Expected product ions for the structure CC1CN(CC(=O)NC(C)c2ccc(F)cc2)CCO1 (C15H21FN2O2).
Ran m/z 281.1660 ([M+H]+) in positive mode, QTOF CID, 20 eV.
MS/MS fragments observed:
101.0712:0.02, 103.0542:0.02, 114.0917:1.00, 123.0609:0.81, 159.1135:0.46, 281.1664:0.68
Collision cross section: 169.5
